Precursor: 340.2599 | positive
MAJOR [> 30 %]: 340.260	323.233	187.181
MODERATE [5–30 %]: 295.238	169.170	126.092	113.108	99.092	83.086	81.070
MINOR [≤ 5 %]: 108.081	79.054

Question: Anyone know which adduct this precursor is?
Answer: [M+H]+
Question: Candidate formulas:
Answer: C11H33N9OS (-0.7 ppm), C18H33N3O3 (+1.3 ppm), C15H34FN3O4 (-2.1 ppm), C12H34N7O2P (+4.3 ppm); 13 CHNOPSFCl formulas within 10 ppm
Question: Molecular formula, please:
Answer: C18H33N3O3
Question: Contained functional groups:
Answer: amide; alcohol; tertiary amine; piperazine
Question: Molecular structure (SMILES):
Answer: CC(C)(C)C(O)CN1CCN(C(=O)C2CCC(C(N)=O)CC2)CC1
Question: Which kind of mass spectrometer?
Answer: Bruker timsTOF Pro 2
Question: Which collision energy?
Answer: stepped 20/40/60 eV
Question: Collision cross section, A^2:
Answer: 190.7
